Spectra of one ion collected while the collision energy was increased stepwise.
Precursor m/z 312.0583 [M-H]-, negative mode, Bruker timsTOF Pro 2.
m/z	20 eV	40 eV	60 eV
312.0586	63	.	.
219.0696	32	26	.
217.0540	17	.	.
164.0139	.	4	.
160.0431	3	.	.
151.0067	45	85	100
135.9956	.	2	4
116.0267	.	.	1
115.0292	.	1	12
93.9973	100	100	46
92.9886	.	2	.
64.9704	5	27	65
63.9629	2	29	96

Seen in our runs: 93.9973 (CH4NO2S-) tops the low-energy scan, 151.0067 (C7H4ClN2-) tops the high-energy scan.
1. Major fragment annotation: 219.0696 C12H12ClN2-; 217.0540 C12H10ClN2-; 151.0067 C7H4ClN2-; 115.0292 C7H3N2-; 93.9973 CH4NO2S-; 64.9704 HO2S-; 63.9629 O2S-
2. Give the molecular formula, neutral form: C13H16ClN3O2S
3. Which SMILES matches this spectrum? CNS(=O)(=O)CC1CCCN1c1ccc(Cl)cc1C#N
